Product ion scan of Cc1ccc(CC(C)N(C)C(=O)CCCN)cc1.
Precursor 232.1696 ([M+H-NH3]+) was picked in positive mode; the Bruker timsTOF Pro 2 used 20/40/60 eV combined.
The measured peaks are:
[77.039,11]
[79.055,10]
[100.076,22]
[103.055,4]
[105.070,100]
[133.102,26]
[232.171,44]
